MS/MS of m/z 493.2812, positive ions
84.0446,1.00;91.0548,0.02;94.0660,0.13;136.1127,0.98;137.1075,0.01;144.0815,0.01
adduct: [2M+H]+
formula: C14H18N2O2
fragments: 136.1127 C9H14N+, 94.0660 C6H8N+, 84.0446 C4H6NO+
smiles: CC(C)c1cccc(NC(=O)C2CCC(=O)N2)c1
instrument: Bruker timsTOF Pro 2
collision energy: 60 eV
ccs: 218.4
